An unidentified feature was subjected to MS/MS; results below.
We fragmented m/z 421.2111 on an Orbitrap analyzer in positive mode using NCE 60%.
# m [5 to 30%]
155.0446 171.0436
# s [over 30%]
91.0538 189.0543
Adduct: [M+H]+
Neutral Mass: 420.2049
Precursor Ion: C25H29N2O4+
Formula: C25H28N2O4
Smiles: N1C(=O)NC(C)=C(C(=O)OC2CCCC2C)C1c1ccccc1OCc1ccccc1
Name: 2-methylcyclopentyl 4-[2-(benzyloxy)phenyl]-6-methyl-2-oxo-1,2,3,4-tetrahydropyrimidine-5-carboxylate
